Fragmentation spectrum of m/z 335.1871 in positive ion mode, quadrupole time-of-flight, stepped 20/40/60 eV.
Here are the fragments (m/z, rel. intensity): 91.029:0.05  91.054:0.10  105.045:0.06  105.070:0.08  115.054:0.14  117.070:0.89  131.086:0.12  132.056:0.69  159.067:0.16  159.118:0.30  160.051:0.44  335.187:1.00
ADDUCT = [M+H]+
FORMULA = C20H22N4O
DIAGNOSTIC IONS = 91.054 = benzyl/tropylium
SMILES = Cn1cnc2c(C(=O)NCC3CCc4ccccc4CC3)ccnc21
